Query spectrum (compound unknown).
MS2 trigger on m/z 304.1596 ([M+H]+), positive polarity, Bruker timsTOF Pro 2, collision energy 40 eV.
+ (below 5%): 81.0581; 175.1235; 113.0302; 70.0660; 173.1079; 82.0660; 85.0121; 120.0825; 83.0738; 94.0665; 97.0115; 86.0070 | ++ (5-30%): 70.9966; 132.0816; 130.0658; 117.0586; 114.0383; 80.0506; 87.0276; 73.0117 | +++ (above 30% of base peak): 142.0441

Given [M+H]+, one obtains M = 304.1596 - 1.0073 = 303.1523 Da.
Considering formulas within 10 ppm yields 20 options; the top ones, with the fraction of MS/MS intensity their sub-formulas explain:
C15H21N5S +1.8 ppm, 100%
C12H22FN5OS -1.9 ppm, 92%
C17H22ClN3 +6.9 ppm, 78%
C15H18FN5O +9.2 ppm, 78%
Since C15H21N5S explains more fragment intensity than any rival, it was chosen (+1.8 ppm, RDBE 8).
My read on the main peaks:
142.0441 C5H8N3S+, loss of C10H14N2
132.0816 C9H10N+, loss of C6H12N4S
130.0658 C9H8N+, loss of C6H14N4S
117.0586 C8H7N+, loss of C7H15N4S
80.0506 C5H6N+, loss of C10H16N4S
Fragment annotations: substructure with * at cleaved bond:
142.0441 *CN(C)Cc1csnn1
80.0506 *c1cccnc1
The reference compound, CN(Cc1csnn1)CC1CCN(C)C1c1cccnc1, has the formula C15H21N5S.
